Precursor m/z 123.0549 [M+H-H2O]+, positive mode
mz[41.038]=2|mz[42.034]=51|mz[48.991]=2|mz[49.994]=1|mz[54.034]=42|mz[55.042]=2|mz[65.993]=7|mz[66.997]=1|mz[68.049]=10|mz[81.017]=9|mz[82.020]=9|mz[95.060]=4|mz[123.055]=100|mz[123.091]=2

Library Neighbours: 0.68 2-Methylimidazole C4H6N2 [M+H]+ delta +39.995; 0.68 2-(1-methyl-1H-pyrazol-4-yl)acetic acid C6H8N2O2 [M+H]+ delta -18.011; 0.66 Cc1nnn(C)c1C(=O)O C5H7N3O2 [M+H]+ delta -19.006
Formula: C6H8N2O2
Smiles: Cc1cn(C)nc1C(=O)O
Instrument: Orbitrap ID-X
Collision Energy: merged NCE 20/45/60
